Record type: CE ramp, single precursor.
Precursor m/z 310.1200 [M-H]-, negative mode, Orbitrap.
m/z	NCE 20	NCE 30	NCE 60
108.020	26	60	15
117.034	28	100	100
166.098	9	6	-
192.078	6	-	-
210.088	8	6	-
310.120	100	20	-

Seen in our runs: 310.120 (C17H16N3O3-) tops the low-energy scan, 117.034 (C8H5O-) tops the high-energy scan.
FRAGMENTS: 117.034 C8H5O-; 108.020 C4H2N3O-
FORMULA: C17H17N3O3
SMILES: O=C(Nc1cnn(C2CCOCC2)c1)c1cc2ccccc2o1
